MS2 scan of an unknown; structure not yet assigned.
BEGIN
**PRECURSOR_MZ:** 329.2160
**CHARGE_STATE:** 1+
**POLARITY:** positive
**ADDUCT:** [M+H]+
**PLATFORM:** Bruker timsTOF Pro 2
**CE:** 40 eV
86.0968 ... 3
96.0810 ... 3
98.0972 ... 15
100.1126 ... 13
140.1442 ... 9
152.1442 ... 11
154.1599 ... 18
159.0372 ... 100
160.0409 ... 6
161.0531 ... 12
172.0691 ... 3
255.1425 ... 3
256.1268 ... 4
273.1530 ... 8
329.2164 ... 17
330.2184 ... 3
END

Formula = C16H26F2N4O
Smiles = N(CC1CCCN(CC(C)C)C1)C(=O)c1cc(C(F)F)n(C)n1
